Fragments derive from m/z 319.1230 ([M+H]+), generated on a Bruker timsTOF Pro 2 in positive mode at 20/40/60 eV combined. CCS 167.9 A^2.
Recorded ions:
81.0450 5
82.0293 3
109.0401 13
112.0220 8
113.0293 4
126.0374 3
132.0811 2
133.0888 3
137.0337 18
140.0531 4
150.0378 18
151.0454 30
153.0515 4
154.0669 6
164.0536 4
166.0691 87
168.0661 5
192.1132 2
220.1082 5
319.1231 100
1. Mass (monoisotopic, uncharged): 318.1150
2. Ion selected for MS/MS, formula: C15H19N4O2S+
3. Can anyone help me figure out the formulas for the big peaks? 166.0691 C9H12NS+; 154.0669 C8H12NS+; 151.0454 C8H9NS+; 150.0378 C8H8NS+; 137.0337 C6H5N2O2+; 112.0220 C5H6NS+; 109.0401 C5H5N2O+; 81.0450 C4H5N2+
4. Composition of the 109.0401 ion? C5H5N2O+
5. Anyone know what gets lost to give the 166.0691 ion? C6H7N3O2
6. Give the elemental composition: C15H18N4O2S
7. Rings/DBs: 9
8. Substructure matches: amide, methoxy, piperidine, thiazole
9. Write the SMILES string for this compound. COc1ccc(C(=O)N2CCCC(c3nc(C)cs3)C2)nn1
